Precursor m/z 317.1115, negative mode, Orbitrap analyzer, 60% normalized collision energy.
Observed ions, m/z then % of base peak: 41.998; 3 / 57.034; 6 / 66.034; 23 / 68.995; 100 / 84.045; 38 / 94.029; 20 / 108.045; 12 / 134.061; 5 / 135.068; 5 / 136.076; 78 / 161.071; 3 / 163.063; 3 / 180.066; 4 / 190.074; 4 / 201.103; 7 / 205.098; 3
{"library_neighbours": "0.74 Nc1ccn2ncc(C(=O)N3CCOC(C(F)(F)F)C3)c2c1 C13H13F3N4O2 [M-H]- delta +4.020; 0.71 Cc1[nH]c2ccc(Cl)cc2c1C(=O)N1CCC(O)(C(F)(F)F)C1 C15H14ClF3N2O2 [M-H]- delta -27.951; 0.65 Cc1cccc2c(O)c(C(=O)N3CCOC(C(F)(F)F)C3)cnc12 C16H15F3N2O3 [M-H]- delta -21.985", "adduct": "[M-H]-", "formula": "C14H17F3N2O3", "precursor_ion": "C14H16F3N2O3-", "groups": "amide; pyridine; morpholine; trifluoromethyl", "smiles": "CC(C)c1ccc(C(=O)N2CCOC(C(F)(F)F)C2)c(=O)[nH]1"}
